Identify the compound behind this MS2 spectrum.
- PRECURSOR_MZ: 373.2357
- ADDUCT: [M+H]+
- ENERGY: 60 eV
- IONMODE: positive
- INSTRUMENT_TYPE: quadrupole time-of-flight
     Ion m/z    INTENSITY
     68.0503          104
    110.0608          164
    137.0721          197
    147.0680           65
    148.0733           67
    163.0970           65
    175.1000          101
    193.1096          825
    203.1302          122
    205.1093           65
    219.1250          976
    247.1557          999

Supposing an [M+H]+ ion, M works out to 373.2357 - 1.0073 = 372.2284 Da.
Formula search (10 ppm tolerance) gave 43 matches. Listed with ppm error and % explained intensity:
C10H30FN10O2P +2.5 ppm, 98%
C19H28N6O2 +2.8 ppm, 100%
C14H29ClN10 +5.1 ppm, 96%
Rather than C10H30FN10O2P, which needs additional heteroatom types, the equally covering C19H28N6O2 is selected (+2.8 ppm, RDBE 9).
The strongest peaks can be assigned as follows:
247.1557 C13H19N4O+, loss of C6H10N2O
219.1250 C11H15N4O+, loss of C8H14N2O
203.1302 C11H15N4+, loss of C8H14N2O2
193.1096 C9H13N4O+, loss of C10H16N2O
137.0721 C7H9N2O+, loss of C12H20N4O
110.0608 C6H8NO+, loss of C13H21N5O
68.0503 C4H6N+, loss of C15H23N5O2
Portions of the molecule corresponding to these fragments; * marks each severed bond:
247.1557 *C1CCCN(c2cc(N3CCOCC3)ncn2)C1
137.0721 *C(*)NCc1c(C)noc1C
110.0608 *Cc1c(C)noc1C
The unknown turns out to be N-[(3,5-dimethyl-1,2-oxazol-4-yl)methyl]-1-[6-(morpholin-4-yl)pyrimidin-4-yl]piperidin-3-amine; its formula is C19H28N6O2 and its SMILES is Cc1noc(C)c1CNC1CCCN(c2cc(N3CCOCC3)ncn2)C1.
Positional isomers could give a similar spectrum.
